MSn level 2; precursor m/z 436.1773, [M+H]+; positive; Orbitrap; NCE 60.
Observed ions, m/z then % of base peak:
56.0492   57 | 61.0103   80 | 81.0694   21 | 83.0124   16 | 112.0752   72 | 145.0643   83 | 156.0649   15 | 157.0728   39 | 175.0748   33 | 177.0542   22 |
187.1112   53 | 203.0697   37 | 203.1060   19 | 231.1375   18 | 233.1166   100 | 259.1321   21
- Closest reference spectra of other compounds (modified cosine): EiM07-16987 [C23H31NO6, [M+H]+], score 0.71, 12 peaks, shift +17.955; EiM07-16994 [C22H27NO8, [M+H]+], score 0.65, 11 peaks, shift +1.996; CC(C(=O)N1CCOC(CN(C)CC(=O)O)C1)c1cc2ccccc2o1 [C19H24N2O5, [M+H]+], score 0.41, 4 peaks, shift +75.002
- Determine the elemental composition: C22H29NO6S
- Composition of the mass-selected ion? C22H30NO6S+
- Assign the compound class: Carboxylic acids and derivatives
- Assigned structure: CCCCc1cc(=O)oc2c(C)c(OC(C)C(=O)NC(CCSC)C(=O)O)ccc12
- Compound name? EiM07-16990
